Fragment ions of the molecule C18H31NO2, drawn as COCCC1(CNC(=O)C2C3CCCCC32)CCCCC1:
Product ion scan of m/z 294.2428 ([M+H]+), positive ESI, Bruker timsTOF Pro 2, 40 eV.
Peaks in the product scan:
ms2 <- data.frame(peak_mz = c(67.054, 77.039, 79.055, 81.034, 81.070, 93.070, 95.086, 105.070, 123.081, 123.117, 140.108, 140.144, 172.171, 262.218),
  int = c(25, 53, 222, 101, 140, 71, 743, 44, 999, 42, 34, 334, 84, 104),
  annotation = c("C5H7+", "C6H5+", "C6H7+", "C5H5O+", "C6H9+", "C7H9+", "C7H11+", "C8H9+", "C8H11O+", "C9H15+", "C8H14NO+", "C9H18N+", "C10H22NO+", "C17H28NO+"))
